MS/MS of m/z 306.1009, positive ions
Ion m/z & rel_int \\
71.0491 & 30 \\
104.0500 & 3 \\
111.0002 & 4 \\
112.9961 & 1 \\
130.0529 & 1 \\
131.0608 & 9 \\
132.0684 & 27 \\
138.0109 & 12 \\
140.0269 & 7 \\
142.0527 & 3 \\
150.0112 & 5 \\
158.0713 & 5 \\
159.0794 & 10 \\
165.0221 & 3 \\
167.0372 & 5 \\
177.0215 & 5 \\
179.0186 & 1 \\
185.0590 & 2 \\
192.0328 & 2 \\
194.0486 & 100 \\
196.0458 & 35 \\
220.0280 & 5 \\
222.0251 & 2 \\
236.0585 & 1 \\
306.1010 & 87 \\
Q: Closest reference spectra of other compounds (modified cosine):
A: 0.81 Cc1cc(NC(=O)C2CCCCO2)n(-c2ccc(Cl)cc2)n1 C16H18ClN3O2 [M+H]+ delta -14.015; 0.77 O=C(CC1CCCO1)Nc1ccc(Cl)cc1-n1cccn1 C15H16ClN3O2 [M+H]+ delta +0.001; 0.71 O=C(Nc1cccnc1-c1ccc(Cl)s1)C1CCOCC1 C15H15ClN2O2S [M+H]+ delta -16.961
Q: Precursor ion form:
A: [M+H]+
Q: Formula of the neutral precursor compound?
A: C15H16ClN3O2
Q: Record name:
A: N-[1-(2-chlorophenyl)-1H-pyrazol-4-yl]-2-(oxolan-2-yl)acetamide
Q: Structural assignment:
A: O=C(CC1CCCO1)Nc1cnn(-c2ccccc2Cl)c1
Q: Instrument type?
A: Bruker timsTOF Pro 2
Q: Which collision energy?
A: 20/40/60 eV combined
Q: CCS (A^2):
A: 173.7
